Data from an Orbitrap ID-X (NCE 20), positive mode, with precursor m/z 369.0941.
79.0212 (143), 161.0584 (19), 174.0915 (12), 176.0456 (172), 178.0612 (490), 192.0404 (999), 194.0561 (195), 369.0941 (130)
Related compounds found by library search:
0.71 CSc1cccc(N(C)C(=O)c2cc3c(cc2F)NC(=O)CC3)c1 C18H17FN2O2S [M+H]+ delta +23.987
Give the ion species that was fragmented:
[M+H]+
Which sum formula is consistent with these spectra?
C16H12N6O5
Give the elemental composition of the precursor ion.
C16H13N6O5+
RDBE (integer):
14
Is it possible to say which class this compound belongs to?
Organoheterocyclic compounds > Benzimidazoles
What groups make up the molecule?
nitro; benzene ring; imidazole
Compound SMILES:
[N+](=O)([O-])c1ccc2nc(COCc3nc4ccc([N+](=O)[O-])cc4[nH]3)[nH]c2c1
